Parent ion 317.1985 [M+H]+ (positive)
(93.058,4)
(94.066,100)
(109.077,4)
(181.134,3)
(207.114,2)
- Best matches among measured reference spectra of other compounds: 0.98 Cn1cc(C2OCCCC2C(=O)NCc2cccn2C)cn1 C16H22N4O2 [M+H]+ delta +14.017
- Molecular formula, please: C17H24N4O2
- Elucidated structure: CCn1cc(C2OCCCC2C(=O)NCc2cccn2C)cn1
- Which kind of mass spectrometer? Bruker timsTOF Pro 2
- Which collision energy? 20/40/60 eV combined
- Collision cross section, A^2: 169.7
